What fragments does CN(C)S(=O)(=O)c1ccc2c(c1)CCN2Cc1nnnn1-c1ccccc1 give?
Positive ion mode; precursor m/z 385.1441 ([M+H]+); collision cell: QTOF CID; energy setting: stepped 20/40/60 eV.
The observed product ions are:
77.039 15 C6H5+
104.050 15
117.058 33 C8H7N+
130.066 30 C9H8N+
131.061 100
131.073 57 C9H9N+
132.069 28
147.068 8
156.068 10
160.075 14
239.085 15 C11H15N2O2S+
248.118 32
276.125 76 C16H14N5+
292.119 35
340.086 73 C16H14N5O2S+
Ion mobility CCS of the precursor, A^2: 193.4
